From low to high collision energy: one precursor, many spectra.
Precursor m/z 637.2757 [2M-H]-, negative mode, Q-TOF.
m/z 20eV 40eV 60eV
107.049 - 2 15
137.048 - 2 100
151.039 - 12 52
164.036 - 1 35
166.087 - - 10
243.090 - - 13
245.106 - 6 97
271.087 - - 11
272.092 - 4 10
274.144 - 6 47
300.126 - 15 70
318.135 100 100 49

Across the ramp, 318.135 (C17H20NO5-) is the base peak at the low end and 137.048 (C7H7NO2-) at the high end.
Which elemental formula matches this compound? C17H21NO5. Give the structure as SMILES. CCOc1ccc(NC(=O)C2CC=CCC2C(=O)O)cc1CO.
